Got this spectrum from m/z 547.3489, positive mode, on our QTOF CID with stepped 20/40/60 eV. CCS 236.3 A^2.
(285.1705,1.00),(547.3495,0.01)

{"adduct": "[2M+Na]+", "formula": "C14H22N4O", "rdbe": "6"}
